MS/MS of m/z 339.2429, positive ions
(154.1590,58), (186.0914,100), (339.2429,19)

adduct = [M+H]+
formula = C22H30N2O
class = Quinolines and derivatives
smiles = Cc1[nH]c2c(C)cccc2c(=O)c1CN1CC2(C)CC1CC(C)(C)C2
instrument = Orbitrap ID-X
collision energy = 30% (normalized)
